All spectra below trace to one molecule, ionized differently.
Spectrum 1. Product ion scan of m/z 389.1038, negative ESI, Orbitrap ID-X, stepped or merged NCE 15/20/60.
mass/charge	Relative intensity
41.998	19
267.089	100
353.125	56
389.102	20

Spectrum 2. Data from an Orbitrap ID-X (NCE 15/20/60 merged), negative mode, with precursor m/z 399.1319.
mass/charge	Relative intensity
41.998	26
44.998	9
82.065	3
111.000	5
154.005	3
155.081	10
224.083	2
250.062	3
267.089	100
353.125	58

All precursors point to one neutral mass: 354.1344 from 389.1038 as [M+Cl]-; 354.1337 from 399.1319 as [M+HCOO]-.
Formula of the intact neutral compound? C17H23ClN2O4. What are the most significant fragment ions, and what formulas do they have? from the [M+HCOO]- precursor, 353.125 C17H22ClN2O4-, 155.081 C7H11N2O2-, 111.000 C6H4Cl-, 44.998 CHO2-, 41.998 CNO-. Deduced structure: COC(=O)CCNC(=O)C(CC(C)C)NC(=O)c1ccc(Cl)cc1.
